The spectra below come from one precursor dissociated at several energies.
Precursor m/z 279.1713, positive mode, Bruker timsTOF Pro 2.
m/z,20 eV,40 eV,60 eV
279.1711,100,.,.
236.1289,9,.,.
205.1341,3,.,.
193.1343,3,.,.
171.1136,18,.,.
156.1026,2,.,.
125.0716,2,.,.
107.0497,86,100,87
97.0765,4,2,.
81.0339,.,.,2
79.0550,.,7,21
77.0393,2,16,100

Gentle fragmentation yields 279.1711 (C15H23N2O3+) as the main ion, while stronger fragmentation makes 77.0393 (C6H5+) the main ion.
ADDUCT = [M+H]+
FRAGMENTS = 171.1136 C8H15N2O2+; 107.0497 C7H7O+; 79.0550 C6H7+; 77.0393 C6H5+
FORMULA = C15H22N2O3
SMILES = CCOCC(=O)N1CCN(Cc2cccc(O)c2)CC1
